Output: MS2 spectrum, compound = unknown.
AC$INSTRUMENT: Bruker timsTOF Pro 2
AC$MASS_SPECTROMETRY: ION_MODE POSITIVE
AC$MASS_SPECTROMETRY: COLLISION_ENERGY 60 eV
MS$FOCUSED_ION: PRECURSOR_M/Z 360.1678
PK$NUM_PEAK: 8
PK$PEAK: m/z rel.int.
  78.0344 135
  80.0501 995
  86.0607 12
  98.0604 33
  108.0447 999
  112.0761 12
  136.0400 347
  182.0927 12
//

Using [M+H]+, the arithmetic 360.1678 - 1.0073 gives 359.1605 Da for M.
Formula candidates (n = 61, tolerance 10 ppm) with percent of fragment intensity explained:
C14H22FN5O5 +0.1 ppm, 100%
C17H21N5O4 +3.3 ppm, 100%
C17H22ClN7 -5.6 ppm, 100%
Coverage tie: C17H21N5O4 and C17H22ClN7. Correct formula C17H21N5O4, mass error +3.3 ppm, RDBE 10.
Subformula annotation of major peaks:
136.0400 C7H6NO2+, loss of C10H16N4O2
108.0447 C6H6NO+, loss of C11H16N4O3
98.0604 C5H8NO+, loss of C12H14N4O3
80.0501 C5H6N+, loss of C12H16N4O4
78.0344 C5H4N+, loss of C12H18N4O4
The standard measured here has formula C17H21N5O4 and structure Cc1noc(C2CN(C3CN(C(=O)Cn4ccccc4=O)C3)CCO2)n1.
